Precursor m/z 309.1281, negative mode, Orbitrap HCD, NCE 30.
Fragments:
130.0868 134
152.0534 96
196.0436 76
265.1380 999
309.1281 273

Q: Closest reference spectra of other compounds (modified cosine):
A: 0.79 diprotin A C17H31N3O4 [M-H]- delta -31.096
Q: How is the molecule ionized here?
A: [M-H]-
Q: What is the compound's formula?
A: C15H22N2O3S
Q: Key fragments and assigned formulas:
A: 265.1380 C14H21N2OS-; 196.0436 C9H10NO2S-; 152.0534 C8H10NS-
Q: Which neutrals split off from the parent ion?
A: CO2 (carbon dioxide) to 265.1380
Q: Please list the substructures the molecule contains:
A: carboxylic acid, amide, secondary amine, thiophene
Q: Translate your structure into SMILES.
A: OC(=O)c1c(NC(=O)CNCCCC)sc2c1CCCC2
